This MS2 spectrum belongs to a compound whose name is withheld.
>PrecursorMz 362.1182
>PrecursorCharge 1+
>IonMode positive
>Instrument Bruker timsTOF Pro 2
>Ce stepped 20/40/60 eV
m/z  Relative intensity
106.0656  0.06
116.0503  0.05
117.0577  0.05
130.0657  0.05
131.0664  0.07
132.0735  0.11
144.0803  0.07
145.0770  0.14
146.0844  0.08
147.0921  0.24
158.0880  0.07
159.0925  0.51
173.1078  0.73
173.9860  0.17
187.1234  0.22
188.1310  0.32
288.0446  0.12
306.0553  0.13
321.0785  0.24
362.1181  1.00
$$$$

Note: [M+H]+ assumed; M = 362.1182 - 1.0073 = 361.1109 Da.
Formula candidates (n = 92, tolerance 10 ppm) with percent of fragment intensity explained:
C19H21Cl2N3 -0.9 ppm, 89%
C17H19N3O4S +3.6 ppm, 98%
C20H16ClN5 +4.2 ppm, 89%
In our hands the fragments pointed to C17H19N3O4S: +3.6 ppm, RDBE 10.
Annotated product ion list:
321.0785 C14H15N3O4S+, loss of C3H5
188.1310 C12H16N2+, loss of C5H4NO4S
173.1078 C11H13N2+, loss of C6H7NO4S
159.0925 C10H11N2+, loss of C7H9NO4S
147.0921 C9H11N2+, loss of C8H9NO4S
What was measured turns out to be O=S(N)(=O)c1ccc(C(=O)N2CCN(C3CC3)c3c(C)cccc32)o1, i.e. C17H19N3O4S.
